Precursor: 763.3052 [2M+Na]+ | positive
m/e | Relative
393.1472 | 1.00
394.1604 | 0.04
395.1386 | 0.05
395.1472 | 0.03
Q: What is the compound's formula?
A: C18H22N6OS
Q: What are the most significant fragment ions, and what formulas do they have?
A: 393.1472 C18H22N6NaOS+
Q: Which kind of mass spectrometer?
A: Bruker timsTOF Pro 2
Q: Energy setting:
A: 20 eV
Q: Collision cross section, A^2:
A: 272.9
